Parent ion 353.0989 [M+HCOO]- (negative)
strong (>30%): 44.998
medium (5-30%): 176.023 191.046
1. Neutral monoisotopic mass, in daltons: 308.1008
2. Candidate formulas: C14H16N2O6 (-0.5 ppm), C9H16F4N2O5 (+3.8 ppm), C15H17FN2O2S (+4.0 ppm), C11H17FN2O7 (-4.2 ppm); 26 CHNOPSFCl formulas within 5 ppm
3. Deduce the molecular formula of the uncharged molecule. C14H16N2O6
4. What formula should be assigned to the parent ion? C15H17N2O8-
5. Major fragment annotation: 191.046 C9H7N2O3-, 176.023 C8H4N2O3-, 44.998 CHO2-
6. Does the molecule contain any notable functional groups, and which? carboxylic acid; lactam; methoxy; pyridine
7. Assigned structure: COc1c2n(cc(C(=O)O)c1=O)CC1OCCC(C)N1C2=O
8. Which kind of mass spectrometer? Orbitrap ID-X
9. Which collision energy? 60% (normalized)
